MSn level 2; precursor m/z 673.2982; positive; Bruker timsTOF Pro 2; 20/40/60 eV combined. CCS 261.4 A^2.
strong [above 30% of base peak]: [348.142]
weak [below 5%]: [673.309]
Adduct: [2M+Na]+
Formula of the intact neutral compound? C17H19N5O2
